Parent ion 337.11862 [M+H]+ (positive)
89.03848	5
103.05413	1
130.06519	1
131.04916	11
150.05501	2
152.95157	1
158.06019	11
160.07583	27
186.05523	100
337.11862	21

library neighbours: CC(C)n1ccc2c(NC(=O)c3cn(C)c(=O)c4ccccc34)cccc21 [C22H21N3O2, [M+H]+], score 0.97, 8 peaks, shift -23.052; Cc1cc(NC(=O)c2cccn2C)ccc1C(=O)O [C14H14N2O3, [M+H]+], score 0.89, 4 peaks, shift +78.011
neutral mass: 336.1110
candidate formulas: C19H16N2O4 (+1.0 ppm), C12H13F5N6 (-2.5 ppm), C20H12N6 (-3.0 ppm), C9H22F2N4O3S2 (+3.6 ppm); 38 CHNOPSFCl formulas within 5 ppm
formula: C19H16N2O4
fragments: 186.05523 C11H8NO2+, 160.07583 C10H10NO+, 158.06019 C10H8NO+
name: CeMMEC1
smiles: c12cc(NC(=O)c3cn(C)c(=O)c4ccccc34)ccc1OCCO2
instrument: Orbitrap ID-X
collision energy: merged NCE 20/45/60
